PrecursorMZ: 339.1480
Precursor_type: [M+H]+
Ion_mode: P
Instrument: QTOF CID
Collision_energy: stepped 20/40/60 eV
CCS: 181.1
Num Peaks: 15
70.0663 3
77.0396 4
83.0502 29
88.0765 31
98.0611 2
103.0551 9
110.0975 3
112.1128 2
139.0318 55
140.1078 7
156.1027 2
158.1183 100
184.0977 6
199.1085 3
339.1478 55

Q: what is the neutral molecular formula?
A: C17H23ClN2O3
Q: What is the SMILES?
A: Cc1ccc(Cl)cc1CNC(=O)N1CC(C)OC2(CCOC2)C1
